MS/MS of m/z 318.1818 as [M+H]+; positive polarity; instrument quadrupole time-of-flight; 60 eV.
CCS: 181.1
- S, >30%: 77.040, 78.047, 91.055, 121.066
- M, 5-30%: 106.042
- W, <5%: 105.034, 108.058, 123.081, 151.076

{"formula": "C17H23N3O3", "smiles": "COc1ccc(OC)c(CNc2nnc(CC3CCCC3)o2)c1"}
